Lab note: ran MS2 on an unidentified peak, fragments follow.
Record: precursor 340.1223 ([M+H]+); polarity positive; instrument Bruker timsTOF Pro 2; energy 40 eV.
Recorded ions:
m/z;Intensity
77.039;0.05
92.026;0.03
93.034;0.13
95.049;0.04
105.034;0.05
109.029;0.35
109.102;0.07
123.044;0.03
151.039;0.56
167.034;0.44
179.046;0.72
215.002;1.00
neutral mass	339.1140
precursor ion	C16H22NO5S+
fragments	215.002 C8H7O5S+, 151.039 C8H7O3+, 93.034 C6H5O+
formula	C16H21NO5S
smiles	O=C(O)COc1ccc(S(=O)(=O)N2CCC3CCCCC32)cc1
